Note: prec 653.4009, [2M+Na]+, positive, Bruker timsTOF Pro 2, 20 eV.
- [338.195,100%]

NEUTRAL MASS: 315.2059
FORMULA: C17H25N5O
FRAGMENTS: 338.195 C17H25N5NaO+
